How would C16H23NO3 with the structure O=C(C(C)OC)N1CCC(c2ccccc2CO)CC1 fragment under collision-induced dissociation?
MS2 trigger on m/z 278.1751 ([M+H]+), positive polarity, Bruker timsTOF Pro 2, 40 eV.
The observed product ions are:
tall (over 30%): [128.0624 [C10H8+] 143.0857 [C11H11+] 174.1282 [C12H16N+] 218.1544 [C14H20NO+]]
medium (5 to 30%): [72.0816 [C4H10N+] 84.0814 [C5H10N+] 105.0706 [C8H9+] 115.0537 [C9H7+] 117.0707 [C9H9+] 127.0548 [C10H7+] 129.0707 [C10H9+] 131.0863 [C10H11+] 142.0779 [C11H10+] 145.1017 [C11H13+] 172.1123 [C12H14N+]]
